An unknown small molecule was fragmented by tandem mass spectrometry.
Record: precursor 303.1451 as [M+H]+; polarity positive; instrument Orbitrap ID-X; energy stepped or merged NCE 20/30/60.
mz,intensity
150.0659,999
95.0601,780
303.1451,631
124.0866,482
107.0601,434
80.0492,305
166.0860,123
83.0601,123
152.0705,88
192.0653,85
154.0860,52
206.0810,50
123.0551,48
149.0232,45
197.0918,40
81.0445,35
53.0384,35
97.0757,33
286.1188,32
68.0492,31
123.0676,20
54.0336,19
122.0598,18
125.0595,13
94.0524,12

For [M+H]+ the neutral molecule weighs 303.1451 - 1.0073 = 302.1378.
Candidate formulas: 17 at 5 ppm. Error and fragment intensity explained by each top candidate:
C15H18N4O3 -0.2 ppm, 100%
C13H20F2N4S +0.5 ppm, 65%
C10H19ClN8O +2.6 ppm, 92%
C9H19N8O2P +3.2 ppm, 94%
C12H19FN4O4 -4.0 ppm, 95%
Fragment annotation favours C15H18N4O3, with a -0.2 ppm error and RDBE of 9.
Breaking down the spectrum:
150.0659 C7H8N3O+, loss of C8H11NO2
124.0866 C6H10N3+, loss of C9H9NO3
107.0601 C6H7N2+, loss of C9H12N2O3
95.0601 C5H7N2+, loss of C10H12N2O3
80.0492 C5H6N+, loss of C10H13N3O3
Rough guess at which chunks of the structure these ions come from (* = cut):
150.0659 *C(=O)N1CCc2nc[nH]c2C1
124.0866 *N1CCc2nc[nH]c2C1
107.0601 *CCc1nc[nH]c1C*
Name: N-(3,4-DIMETHOXYPHENYL)-1H,4H,5H,6H,7H-IMIDAZO[4,5-C]PYRIDINE-5-CARBOXAMIDE; Formula: C15H18N4O3; SMILES: COc1ccc(NC(=O)N2CCc3nc[nH]c3C2)cc1OC
